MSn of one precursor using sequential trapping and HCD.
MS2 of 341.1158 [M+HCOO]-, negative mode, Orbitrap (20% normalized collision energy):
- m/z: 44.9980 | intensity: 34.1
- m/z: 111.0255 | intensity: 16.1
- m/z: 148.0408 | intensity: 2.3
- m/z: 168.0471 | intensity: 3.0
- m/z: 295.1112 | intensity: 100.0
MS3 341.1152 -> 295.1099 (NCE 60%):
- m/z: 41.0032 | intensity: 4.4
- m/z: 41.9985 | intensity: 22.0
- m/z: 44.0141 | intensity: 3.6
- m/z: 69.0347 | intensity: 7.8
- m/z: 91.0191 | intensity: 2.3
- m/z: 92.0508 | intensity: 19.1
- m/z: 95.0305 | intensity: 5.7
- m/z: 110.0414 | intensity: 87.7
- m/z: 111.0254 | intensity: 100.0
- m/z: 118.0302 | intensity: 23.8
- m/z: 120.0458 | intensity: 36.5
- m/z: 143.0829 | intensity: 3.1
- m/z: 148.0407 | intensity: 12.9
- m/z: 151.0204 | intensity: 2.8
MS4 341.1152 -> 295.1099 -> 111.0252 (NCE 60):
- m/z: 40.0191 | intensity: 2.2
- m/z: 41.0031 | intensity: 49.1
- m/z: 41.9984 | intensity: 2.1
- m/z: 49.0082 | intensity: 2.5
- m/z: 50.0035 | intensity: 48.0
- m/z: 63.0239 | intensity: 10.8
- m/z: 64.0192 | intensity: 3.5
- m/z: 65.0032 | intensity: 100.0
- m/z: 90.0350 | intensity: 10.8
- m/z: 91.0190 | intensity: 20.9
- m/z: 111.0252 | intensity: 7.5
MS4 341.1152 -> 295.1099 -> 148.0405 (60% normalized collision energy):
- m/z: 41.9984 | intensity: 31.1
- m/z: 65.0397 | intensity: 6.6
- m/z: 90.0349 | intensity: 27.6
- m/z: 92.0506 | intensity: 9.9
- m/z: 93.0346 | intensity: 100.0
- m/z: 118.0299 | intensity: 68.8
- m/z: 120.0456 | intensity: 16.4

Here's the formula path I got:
C15H18FN2O6- -(CH2O2)-> C14H16FN2O4- -(C8H12N2O3)-> C6H4FO-
C15H18FN2O6- -(CH2O2)-> C14H16FN2O4- -(C6H10FNO2)-> C8H6NO2-
{"formula": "C14H17FN2O4", "smiles": "NC(=O)C1(O)CCN(C(=O)COc2ccccc2F)CC1", "name": "1-[2-(2-fluorophenoxy)acetyl]-4-hydroxypiperidine-4-carboxamide"}
